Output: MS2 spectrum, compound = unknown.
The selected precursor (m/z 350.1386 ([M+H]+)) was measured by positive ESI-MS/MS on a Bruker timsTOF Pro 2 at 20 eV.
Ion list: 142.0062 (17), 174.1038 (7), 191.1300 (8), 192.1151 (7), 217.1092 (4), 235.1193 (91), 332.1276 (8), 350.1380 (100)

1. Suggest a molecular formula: C16H20ClN5O2
2. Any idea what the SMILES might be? c1(C(=O)NCC2CCC(c3nc(C4CC4)n[nH]3)O2)cc(Cl)cn1C
